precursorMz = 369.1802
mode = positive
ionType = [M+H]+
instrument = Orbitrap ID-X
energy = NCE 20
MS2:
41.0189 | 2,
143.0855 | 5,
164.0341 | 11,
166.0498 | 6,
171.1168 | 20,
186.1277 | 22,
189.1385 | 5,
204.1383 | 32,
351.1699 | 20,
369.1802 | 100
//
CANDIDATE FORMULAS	C11H22F2N8O4 (-0.8 ppm), C21H24N2O4 (-1.9 ppm), C21H27ClF2O (+2.9 ppm); 34 CHNOPSFCl formulas within 5 ppm
FORMULA	C21H24N2O4
FRAGMENTS	204.1383 C13H18NO+; 186.1277 C13H16N+; 171.1168 C13H15+
SMILES	N1(C(=O)c2cncc(C(=O)OC)c2)CCC(C(O)c2ccccc2C)CC1
